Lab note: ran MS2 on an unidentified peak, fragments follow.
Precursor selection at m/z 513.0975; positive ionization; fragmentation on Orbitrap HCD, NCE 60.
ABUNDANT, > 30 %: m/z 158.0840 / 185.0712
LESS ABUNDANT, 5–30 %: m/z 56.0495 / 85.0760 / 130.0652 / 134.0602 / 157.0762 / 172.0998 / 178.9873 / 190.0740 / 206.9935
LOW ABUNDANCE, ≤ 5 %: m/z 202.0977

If [M+H]+ is correct, the neutral compound is 513.0975 - 1.0073 = 512.0902 Da.
Mass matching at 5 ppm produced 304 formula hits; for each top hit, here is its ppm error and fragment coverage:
C25H16N6O5S -0.1 ppm, 100%
C19H15F3N6O8 -0.2 ppm, 100%
C28H13ClN8O +0.3 ppm, 100%
C27H13N8O2P +0.6 ppm, 100%
C22H20ClF3N4O3S +1.1 ppm, 100%
Tie-break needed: C22H20ClF3N4O3S = C25H16N6O5S on fragment coverage. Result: C22H20ClF3N4O3S (+1.1 ppm, RDBE 13).
Taking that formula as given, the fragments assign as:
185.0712 C11H9N2O+, loss of C11H12ClF3N2O2S
178.9873 C7H3ClF3+, loss of C15H18N4O3S
172.0998 C11H12N2+, loss of C11H9ClF3N2O3S
158.0840 C10H10N2+, loss of C12H11ClF3N2O3S
157.0762 C10H9N2+, loss of C12H12ClF3N2O3S
134.0602 C8H8NO+, loss of C14H13ClF3N3O2S
130.0652 C9H8N+, loss of C13H13ClF3N3O3S
85.0760 C4H9N2+, loss of C18H12ClF3N2O3S
56.0495 C3H6N+, loss of C19H15ClF3N3O3S
Bond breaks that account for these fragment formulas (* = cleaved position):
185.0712 *C(=O)c1ccc(-n2nccc2C)cc1
178.9873 *c1ccc(Cl)c(C(F)(F)F)c1
158.0840 *c1ccc(-n2nccc2C)cc1
157.0762 *c1ccc(-n2nccc2C)cc1
Name: Smurf1-IN-A01; Formula: C22H20ClF3N4O3S; SMILES: Cc1ccnn1-c1ccc(C(=O)N2CCN(S(=O)(=O)c3ccc(Cl)c(C(F)(F)F)c3)CC2)cc1
